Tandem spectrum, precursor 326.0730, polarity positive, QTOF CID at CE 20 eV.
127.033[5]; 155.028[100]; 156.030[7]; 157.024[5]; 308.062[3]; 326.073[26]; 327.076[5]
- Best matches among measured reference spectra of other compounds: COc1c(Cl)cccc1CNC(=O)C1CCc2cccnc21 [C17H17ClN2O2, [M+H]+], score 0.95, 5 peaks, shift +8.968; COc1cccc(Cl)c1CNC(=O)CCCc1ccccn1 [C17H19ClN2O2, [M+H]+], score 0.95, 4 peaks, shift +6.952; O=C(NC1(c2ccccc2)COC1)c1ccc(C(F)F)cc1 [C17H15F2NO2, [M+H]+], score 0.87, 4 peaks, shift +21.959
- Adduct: [M+H]+
- Which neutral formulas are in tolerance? C14H13ClF5N (+0.2 ppm), C14H16ClN3O2S (+1.7 ppm), C11H17ClFN3O3S (-1.8 ppm); 80 CHNOPSFCl formulas within 10 ppm
- What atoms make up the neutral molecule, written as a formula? C14H16ClN3O2S
- Which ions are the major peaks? 155.028 C6H7N2OS+, 127.033 C5H7N2S+
- Can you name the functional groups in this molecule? amide, methoxy, thioether, benzene ring, imidazole, aryl chloride
- Please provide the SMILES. COc1cc(Cl)c(C)cc1NC(=O)CSc1nccn1C
